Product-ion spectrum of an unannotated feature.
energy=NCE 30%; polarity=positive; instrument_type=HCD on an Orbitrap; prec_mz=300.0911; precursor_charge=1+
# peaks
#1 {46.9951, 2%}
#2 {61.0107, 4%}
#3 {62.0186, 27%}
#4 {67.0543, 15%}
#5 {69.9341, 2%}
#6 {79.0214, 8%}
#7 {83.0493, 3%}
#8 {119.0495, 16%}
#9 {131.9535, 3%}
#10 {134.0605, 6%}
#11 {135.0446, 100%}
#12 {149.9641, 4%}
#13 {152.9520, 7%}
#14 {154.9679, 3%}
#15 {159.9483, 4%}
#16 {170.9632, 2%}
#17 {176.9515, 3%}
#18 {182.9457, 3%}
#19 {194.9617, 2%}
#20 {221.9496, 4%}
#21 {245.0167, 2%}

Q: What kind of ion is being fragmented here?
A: [M+H]+
Q: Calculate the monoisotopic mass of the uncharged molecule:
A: 299.0827
Q: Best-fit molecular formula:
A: C13H17NO5S
Q: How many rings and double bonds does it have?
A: 6
Q: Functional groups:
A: carboxylic acid, sulfonamide, benzene ring
Q: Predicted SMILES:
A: O=C(O)c1cccc(CNS(=O)(=O)CC2CCCO2)c1
